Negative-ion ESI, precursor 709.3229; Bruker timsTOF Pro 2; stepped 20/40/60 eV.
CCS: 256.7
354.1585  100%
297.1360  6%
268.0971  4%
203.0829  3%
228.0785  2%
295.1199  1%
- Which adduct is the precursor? [2M-H]-
- Formula: C18H21N5O3
- Functional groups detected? amide; benzene ring; pyrazole
- Assigned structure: CNC(=O)Cn1nc(NC(=O)c2cccc(C(=O)NC3CC3)c2)cc1C
